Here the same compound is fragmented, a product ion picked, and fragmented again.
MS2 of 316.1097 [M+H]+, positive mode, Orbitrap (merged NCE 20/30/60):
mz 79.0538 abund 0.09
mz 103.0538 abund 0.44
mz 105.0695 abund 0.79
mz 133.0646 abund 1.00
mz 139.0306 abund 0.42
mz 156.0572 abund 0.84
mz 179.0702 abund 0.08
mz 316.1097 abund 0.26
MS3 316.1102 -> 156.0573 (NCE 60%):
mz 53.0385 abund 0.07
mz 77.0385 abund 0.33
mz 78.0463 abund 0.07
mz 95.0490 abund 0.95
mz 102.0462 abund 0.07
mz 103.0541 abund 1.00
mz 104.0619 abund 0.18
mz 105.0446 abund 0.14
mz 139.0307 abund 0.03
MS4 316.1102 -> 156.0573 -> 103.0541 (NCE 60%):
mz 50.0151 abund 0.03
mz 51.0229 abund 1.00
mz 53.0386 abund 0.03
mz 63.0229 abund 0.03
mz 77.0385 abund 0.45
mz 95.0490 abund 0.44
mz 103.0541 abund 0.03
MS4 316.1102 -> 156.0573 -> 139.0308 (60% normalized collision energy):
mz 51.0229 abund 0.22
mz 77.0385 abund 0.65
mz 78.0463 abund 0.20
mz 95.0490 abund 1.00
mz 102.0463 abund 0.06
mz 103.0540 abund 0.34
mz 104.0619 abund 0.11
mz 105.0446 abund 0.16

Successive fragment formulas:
C18H19ClNO2+ -(C10H8O2)-> C8H11ClN+ -(ClH4N)-> C8H7+
C18H19ClNO2+ -(C10H8O2)-> C8H11ClN+ -(H3N)-> C8H8Cl+
Formula: C18H18ClNO2
Smiles: O=C(NCCc1cccc(Cl)c1)C1COc2ccccc2C1
